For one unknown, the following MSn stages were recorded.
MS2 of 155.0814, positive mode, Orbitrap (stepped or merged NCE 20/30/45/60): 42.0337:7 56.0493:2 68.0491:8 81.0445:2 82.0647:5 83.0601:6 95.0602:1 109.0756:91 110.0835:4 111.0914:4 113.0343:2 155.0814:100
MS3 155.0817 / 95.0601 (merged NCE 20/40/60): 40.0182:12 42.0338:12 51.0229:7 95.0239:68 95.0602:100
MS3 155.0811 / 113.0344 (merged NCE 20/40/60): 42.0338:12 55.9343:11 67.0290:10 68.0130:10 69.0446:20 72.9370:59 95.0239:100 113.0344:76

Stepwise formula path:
C7H11N2O2+, minus C2H4O2 gives C5H7N2+
C7H11N2O2+, minus C3H6 gives C4H5N2O2+
1. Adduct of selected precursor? [M+H]+
2. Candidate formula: C7H10N2O2
3. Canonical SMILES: Cc1cc(CC(=O)O)n(C)n1
